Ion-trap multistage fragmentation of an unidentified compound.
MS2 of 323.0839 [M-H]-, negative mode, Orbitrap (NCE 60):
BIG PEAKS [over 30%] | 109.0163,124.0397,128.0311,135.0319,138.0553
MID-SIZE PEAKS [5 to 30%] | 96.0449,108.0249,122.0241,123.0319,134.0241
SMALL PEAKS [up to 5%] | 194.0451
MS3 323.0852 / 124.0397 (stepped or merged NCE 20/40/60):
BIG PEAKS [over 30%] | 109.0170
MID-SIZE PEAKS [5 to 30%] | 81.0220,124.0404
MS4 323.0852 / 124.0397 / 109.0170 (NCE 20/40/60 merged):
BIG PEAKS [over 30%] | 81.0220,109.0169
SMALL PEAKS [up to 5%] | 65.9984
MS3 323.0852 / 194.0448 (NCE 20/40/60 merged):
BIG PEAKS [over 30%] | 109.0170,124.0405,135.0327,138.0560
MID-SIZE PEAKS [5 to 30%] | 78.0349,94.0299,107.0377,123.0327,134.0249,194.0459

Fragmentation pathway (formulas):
C15H13F2N2O4-, minus C9H7F2NO2 gives C6H6NO2-, minus CH3 gives C5H3NO2-
C15H13F2N2O4-, minus C6H5F2N gives C9H8NO4-
Candidate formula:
C15H14F2N2O4
Give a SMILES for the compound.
COc1cn(CC(=O)Nc2ccc(F)cc2F)c(CO)cc1=O
